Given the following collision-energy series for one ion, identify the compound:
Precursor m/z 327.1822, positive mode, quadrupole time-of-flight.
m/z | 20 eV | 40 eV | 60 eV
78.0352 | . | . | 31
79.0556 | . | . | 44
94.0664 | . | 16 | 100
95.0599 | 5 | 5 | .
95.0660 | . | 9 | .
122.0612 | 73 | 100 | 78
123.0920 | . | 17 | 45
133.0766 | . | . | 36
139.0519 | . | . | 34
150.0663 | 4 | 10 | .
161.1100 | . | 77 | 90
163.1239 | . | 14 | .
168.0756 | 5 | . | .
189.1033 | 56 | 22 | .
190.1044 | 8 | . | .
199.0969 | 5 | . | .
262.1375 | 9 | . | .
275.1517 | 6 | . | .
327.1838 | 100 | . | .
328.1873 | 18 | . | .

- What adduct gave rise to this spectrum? [M+NH4]+
- Top-ranked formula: C18H19N3O2
- Which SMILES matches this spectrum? O=C(c1ccc(C#N)cc1C)N1CCN(Cc2ccco2)CC1
